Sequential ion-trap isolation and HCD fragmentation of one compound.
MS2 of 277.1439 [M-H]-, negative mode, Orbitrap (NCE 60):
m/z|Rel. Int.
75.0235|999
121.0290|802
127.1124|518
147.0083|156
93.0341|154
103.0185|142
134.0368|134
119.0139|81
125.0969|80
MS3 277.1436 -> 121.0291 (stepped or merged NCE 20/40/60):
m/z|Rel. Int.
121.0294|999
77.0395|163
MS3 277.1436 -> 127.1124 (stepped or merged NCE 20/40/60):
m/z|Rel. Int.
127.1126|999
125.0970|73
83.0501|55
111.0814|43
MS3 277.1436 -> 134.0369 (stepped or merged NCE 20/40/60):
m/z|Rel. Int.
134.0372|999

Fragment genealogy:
C16H21O4- -(C9H16O2)-> C7H5O2-
C16H21O4- -(C8H6O3)-> C8H15O-
C16H21O4- -(C8H15O2)-> C8H6O2-
formula	C16H22O4
class	Benzene and substituted derivatives / Benzoic acids and derivatives
name	2-[(2~{S})-2-ethylhexoxy]carbonylbenzoic acid
smiles	CCCCC(CC)COC(=O)c1ccccc1C(=O)O
